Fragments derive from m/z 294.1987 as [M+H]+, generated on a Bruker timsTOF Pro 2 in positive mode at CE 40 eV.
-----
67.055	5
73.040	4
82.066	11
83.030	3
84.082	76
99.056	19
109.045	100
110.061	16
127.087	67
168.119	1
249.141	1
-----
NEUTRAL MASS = 293.1903
FORMULA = C16H24FN3O
GROUPS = secondary amine, urea, benzene ring, piperidine, aryl fluoride
SMILES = CC(CCc1ccccc1F)NC1CCN(C(N)=O)CC1
